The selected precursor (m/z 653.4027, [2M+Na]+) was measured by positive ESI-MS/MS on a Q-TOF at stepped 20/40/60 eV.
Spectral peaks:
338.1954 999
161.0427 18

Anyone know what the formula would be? C17H25N5O
What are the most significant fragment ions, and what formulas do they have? 338.1954 C17H25N5NaO+
Ring/double-bond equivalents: 8
Substructure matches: urea; benzene ring
Name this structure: 1-[2,2-dimethyl-1-(2-methylphenyl)propyl]-3-[(1-methyl-1H-1,2,4-triazol-5-yl)methyl]urea
Report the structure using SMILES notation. Cc1ccccc1C(NC(=O)NCc1ncnn1C)C(C)(C)C
